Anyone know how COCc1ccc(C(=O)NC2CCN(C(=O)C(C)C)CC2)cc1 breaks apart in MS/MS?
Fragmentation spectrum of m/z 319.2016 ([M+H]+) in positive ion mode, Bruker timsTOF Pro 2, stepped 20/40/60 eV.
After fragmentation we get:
84.0807	49	C5H10N+
89.0388	400	C7H5+
121.0651	33	C8H9O+
149.0603	999	C9H9O2+
152.1071	21	C9H14NO+
249.1602	169	C14H21N2O2+
319.2022	147	C18H27N2O3+
CCS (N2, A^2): 183.7
